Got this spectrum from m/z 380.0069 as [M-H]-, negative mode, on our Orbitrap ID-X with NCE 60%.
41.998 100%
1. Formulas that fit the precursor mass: C16H12FNO5S2 (+0.2 ppm), C11H19Cl2FNO4PS (+2.2 ppm), C16H7ClF3N3O3 (+3.6 ppm), C11H12F5NO4S2 (+3.6 ppm); 83 CHNOPSFCl formulas within 5 ppm
2. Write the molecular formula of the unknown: C16H12FNO5S2
3. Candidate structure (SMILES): CS(=O)(=O)c1ccc(C2=C(c3ccc(F)cc3)C(=O)NS2(=O)=O)cc1
